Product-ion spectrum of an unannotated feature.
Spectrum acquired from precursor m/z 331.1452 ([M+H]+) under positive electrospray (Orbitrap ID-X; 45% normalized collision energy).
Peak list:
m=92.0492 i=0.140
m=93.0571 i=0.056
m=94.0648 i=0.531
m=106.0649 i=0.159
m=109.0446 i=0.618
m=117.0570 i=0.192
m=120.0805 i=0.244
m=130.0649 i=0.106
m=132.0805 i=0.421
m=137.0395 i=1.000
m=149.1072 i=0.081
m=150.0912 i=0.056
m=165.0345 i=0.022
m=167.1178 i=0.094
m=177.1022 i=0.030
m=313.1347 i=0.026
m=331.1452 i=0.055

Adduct [M+H]+ -> M = 331.1452 - 1.0073 = 330.1379 Da
Mass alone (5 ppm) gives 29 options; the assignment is C18H19FN2O3, error -0.1 ppm, RDBE 10.
Working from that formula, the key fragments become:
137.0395 C8H6FO+, loss of C10H14N2O2
132.0805 C9H10N+, loss of C9H10FNO3
120.0805 C8H10N+, loss of C10H10FNO3
109.0446 C7H6F+, loss of C11H14N2O3; fluorobenzyl
94.0648 C6H8N+, loss of C12H12FNO3
Each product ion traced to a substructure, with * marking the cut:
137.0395 *C1Cc2cc(F)ccc2O1
132.0805 *CC(C*)Cc1cccnc1
109.0446 *Cc1cc(F)ccc1*
94.0648 *Cc1cccnc1
Record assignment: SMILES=O=C(NCC(CO)Cc1cccnc1)C1Cc2cc(F)ccc2O1; formula=C18H19FN2O3
